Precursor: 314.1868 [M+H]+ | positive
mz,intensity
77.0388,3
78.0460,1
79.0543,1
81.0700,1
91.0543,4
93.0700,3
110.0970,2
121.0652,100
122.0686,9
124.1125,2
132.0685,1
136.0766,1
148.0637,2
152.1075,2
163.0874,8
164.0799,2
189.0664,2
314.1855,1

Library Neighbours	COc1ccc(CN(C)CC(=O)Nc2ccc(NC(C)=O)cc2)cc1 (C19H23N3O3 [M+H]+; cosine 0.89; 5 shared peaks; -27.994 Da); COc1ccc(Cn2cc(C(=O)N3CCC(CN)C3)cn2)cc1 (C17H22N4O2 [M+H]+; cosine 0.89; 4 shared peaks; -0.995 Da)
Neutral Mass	313.1790
Formula	C18H23N3O2
Fragments	163.0874 C9H11N2O+, 121.0652 C8H9O+, 91.0543 C7H7+, 77.0388 C6H5+
Rdbe	9
Smiles	c1cc(OC)ccc1Cc1noc(CC2CC3CCC(C2)N3)n1
Instrument	Bruker timsTOF Pro 2
Collision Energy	40 eV
Ccs	166.3
